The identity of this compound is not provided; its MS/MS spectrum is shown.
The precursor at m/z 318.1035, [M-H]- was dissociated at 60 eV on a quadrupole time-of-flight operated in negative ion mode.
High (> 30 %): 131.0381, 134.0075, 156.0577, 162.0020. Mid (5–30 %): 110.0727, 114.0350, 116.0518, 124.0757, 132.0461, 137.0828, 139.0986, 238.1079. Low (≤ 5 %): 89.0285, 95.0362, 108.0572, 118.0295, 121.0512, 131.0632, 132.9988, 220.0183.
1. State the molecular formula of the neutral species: C14H17N5O2S
2. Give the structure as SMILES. Cc1cc(C#N)ccc1S(=O)(=O)Nc1nc(C(C)C)nn1C
